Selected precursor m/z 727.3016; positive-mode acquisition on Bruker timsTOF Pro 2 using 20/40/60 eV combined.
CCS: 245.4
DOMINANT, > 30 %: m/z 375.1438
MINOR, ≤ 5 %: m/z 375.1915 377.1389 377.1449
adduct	[2M+Na]+
neutral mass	352.1554
formula	C18H25ClN2O3
fragments	375.1438 C18H25ClN2NaO3+
